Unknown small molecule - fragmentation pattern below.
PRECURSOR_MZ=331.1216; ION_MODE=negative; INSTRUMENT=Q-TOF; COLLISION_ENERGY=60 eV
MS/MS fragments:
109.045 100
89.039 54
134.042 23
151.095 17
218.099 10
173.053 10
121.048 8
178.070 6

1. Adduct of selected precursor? [M-H]-
2. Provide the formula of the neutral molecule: C16H17FN4O3
3. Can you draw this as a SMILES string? c1cc(F)cc(C)c1C(=O)N1CC2COCC2(c2nnc(N)o2)C1
4. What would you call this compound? 5-[(3aS,6aS)-5-(4-fluoro-2-methylbenzoyl)-hexahydro-1H-furo[3,4-c]pyrrol-3a-yl]-1,3,4-oxadiazol-2-amine
